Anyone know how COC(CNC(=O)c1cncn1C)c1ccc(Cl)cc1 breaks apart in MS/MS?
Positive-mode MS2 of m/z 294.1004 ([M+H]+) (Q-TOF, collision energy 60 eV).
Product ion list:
81.0456 100
82.0531 93
83.0611 80
91.0548 5
95.0247 6
101.0395 23
102.0468 33
108.0564 14
109.0399 21
115.0545 5
117.0574 24
118.0657 9
125.0154 5
126.0348 7
127.0416 11
137.0165 14
149.0165 6
152.0259 5
153.0350 6
162.0111 15
